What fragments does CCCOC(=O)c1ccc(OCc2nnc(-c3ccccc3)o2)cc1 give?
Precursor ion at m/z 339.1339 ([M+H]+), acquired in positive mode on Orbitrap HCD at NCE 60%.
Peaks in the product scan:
strong (>30%): 105.033 160.063 103.054
medium (5-30%): 155.070 165.054 158.060 95.049 173.071
